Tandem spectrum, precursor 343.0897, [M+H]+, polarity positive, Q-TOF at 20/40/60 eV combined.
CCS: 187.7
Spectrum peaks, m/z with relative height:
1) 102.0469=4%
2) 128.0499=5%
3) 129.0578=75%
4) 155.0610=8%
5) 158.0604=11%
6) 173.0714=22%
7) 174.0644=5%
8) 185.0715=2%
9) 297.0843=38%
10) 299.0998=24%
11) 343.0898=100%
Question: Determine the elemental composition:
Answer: C18H12F2N2O3
Question: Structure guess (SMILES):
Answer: O=C(NC(C(=O)O)c1ccc(F)c(F)c1)c1ccc2ncccc2c1
Question: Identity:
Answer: 2-(3,4-difluorophenyl)-2-[(quinolin-6-yl)formamido]acetic acid
